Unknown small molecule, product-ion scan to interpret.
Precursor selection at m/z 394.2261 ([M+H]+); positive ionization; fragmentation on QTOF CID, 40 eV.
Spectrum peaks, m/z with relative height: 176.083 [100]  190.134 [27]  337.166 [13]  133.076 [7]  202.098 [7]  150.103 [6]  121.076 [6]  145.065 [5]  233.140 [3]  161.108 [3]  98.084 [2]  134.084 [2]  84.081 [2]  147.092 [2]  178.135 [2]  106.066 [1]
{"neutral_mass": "393.2165", "precursor_ion": "C22H28N5O2+", "fragments": "337.166 C19H21N4O2+, 202.098 C11H12N3O+, 190.134 C11H16N3+, 176.083 C9H10N3O+, 133.076 C8H9N2+", "formula": "C22H27N5O2", "rdbe": "12", "smiles": "CC(NC(=O)NCc1ccc(N2CCN(C)CC2)nc1)c1cc2ccccc2o1"}
